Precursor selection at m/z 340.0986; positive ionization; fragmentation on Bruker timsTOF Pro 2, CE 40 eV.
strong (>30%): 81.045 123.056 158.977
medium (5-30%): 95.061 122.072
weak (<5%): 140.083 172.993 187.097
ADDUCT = [M+H]+
NEUTRAL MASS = 339.0905
PRECURSOR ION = C16H20Cl2N3O+
FRAGMENTS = 158.977 C7H5Cl2+; 123.056 C6H7N2O+; 122.072 C6H8N3+; 95.061 C5H7N2+; 81.045 C4H5N2+
FORMULA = C16H19Cl2N3O
RDBE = 8
GROUPS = amide; benzene ring; imidazole; aryl chloride
NAME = N-[1-(2,4-dichlorophenyl)-2-methylpropan-2-yl]-3-(1H-imidazol-4-yl)propanamide
SMILES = CC(C)(Cc1ccc(Cl)cc1Cl)NC(=O)CCc1c[nH]cn1
